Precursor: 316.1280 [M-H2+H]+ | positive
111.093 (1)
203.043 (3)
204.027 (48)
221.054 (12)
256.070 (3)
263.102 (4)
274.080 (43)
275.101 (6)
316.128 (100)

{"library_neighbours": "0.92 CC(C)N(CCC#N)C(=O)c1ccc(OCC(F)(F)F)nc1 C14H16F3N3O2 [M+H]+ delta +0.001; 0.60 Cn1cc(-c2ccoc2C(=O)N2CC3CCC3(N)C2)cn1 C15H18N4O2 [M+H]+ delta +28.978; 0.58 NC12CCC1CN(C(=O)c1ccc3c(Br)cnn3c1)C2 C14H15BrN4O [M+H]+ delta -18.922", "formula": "C16H19N3O4", "fragments": "275.101 C14H15N2O4+, 274.080 C13H12N3O4+, 263.102 C13H15N2O4+, 256.070 C13H10N3O3+, 221.054 C10H9N2O4+, 204.027 C10H6NO4+, 203.043 C10H7N2O3+", "smiles": "O=C(O)c1ccc2c(c1)CCCN2C(=O)CN1CCNCC1=O", "instrument": "Bruker timsTOF Pro 2", "collision_energy": "20 eV", "ccs": "172.6"}
